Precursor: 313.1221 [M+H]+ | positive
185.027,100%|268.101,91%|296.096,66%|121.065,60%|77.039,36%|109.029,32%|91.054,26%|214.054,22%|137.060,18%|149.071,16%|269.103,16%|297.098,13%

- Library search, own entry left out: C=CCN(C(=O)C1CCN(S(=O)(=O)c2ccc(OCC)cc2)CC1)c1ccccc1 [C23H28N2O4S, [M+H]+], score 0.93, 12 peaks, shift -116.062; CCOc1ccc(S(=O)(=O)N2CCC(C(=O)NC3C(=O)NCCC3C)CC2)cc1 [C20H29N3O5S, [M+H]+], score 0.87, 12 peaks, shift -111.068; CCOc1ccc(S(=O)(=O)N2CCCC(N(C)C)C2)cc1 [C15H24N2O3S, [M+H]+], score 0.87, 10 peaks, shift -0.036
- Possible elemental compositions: C14H20N2O4S (+1.4 ppm), C10H19F2N4O3P (-4.7 ppm), C11H18F2N2O6 (+4.9 ppm), C16H21ClO4 (+6.4 ppm); 50 CHNOPSFCl formulas within 10 ppm
- Predicted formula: C14H20N2O4S
- Loss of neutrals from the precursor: H3N (ammonia) to 296.096, CH3NO (formamide (or NH3 + CO)) to 268.101
- Which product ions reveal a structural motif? 77.039 = phenyl
- Functional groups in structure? amide; sulfonamide; benzene ring; piperidine
- SMILES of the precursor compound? CCOc1ccc(S(=O)(=O)N2CCC(C(N)=O)CC2)cc1
- Which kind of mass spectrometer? Bruker timsTOF Pro 2
- Collision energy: stepped 20/40/60 eV
- Collision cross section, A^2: 169.4
